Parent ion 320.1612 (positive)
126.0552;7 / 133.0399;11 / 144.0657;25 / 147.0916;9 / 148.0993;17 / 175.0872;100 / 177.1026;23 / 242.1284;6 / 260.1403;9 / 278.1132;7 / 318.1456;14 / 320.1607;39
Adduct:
[M+H]+
Top-ranked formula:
C16H21N3O4
Deduced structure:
COC(=O)C1CC(O)CN1C(=O)c1ccc(N2CCCC2)nc1
MS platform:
Bruker timsTOF Pro 2
Which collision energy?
40 eV
CCS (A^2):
180.5
